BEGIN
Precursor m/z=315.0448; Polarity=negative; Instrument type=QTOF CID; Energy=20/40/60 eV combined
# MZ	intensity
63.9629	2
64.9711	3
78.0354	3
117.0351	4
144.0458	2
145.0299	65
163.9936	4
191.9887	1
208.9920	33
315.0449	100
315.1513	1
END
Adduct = [M-H]-
Candidate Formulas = C15H12N2O4S (+0.9 ppm), C10H15F3N2O2S2 (-2.0 ppm), C15H15ClF2OS (+6.5 ppm); 80 CHNOPSFCl formulas within 10 ppm
Formula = C15H12N2O4S
Fragments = 208.9920 C9H5O4S-, 145.0299 C9H5O2-, 117.0351 C8H5O-
Groups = sulfonamide, benzene ring, pyridine
Smiles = O=c1ccc2cc(S(=O)(=O)NCc3ccncc3)ccc2o1
